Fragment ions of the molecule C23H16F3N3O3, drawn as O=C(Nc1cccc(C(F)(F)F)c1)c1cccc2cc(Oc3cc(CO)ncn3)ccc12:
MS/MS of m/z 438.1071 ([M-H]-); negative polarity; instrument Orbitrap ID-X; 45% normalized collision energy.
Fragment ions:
#1 95.0251 ... 0.06 C4H3N2O-
#2 125.0357 ... 0.24 C5H5N2O2-
#3 143.0503 ... 1.00 C10H7O-
#4 160.0381 ... 0.07 C7H5F3N-
#5 166.0110 ... 0.03 C8H2F2NO-
#6 186.0172 ... 0.22 C8H3F3NO-
#7 221.0717 ... 0.11 C14H9N2O-
#8 330.0737 ... 0.18
#9 408.0950 ... 0.02 C22H13F3N3O2-
#10 438.1057 ... 0.13 C23H15F3N3O3-
